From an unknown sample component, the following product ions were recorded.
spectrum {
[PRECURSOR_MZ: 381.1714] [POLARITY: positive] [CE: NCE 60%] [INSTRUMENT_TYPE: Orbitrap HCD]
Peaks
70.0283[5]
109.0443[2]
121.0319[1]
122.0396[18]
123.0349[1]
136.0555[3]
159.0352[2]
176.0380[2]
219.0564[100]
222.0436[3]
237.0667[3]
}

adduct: [M+H]+
formula: C21H21FN4O2
smiles: COc1cn(-c2ccc(F)cc2)nc1C(=O)N1CCN(c2ccccc2)CC1
